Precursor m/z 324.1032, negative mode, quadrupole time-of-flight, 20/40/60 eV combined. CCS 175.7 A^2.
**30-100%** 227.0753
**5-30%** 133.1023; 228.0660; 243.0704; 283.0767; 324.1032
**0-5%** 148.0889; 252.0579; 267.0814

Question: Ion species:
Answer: [M-H]-
Question: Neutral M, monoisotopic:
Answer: 325.1096
Question: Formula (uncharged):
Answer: C14H19N3O4S
Question: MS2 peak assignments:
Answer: 227.0753 C11H15O3S-; 133.1023 C10H13-
Question: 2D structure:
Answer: COc1cc(C(C)C)c(S(=O)(=O)Nc2nonc2C)cc1C
